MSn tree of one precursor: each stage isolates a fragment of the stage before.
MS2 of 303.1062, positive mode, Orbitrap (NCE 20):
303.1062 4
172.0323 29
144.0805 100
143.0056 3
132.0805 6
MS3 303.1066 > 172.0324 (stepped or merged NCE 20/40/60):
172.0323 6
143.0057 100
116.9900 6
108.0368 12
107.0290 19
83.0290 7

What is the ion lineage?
C17H17ClFN2+ -(C9H9N)-> C8H8ClFN+
1. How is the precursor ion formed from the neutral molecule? [M+H]+
2. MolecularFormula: C17H16ClFN2
3. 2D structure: c1cc(F)c(CNCCc2c[nH]c3ccccc23)c(Cl)c1
